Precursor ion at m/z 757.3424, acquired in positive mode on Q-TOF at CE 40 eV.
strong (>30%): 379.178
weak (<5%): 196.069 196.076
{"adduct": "[2M+H]+", "formula": "C21H22N4O3", "fragments": "379.178 C21H23N4O3+", "rdbe": "13", "groups": "amide; methoxy; benzene ring; pyridine; pyrrolidine", "smiles": "COC1CC(c2nnc(C)o2)N(C(=O)c2cc(C3CC3)nc3ccccc23)C1", "name": "2-cyclopropyl-4-[(2R,4S)-4-methoxy-2-(5-methyl-1,3,4-oxadiazol-2-yl)pyrrolidine-1-carbonyl]quinoline"}
